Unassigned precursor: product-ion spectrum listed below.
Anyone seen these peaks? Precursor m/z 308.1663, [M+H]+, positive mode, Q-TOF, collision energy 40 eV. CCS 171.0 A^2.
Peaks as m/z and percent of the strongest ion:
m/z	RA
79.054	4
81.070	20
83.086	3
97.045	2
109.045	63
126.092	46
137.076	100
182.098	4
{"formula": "C17H22FNO3", "smiles": "CC(C)(C(=O)NC1CCC(C(=O)O)CC1)c1cccc(F)c1"}
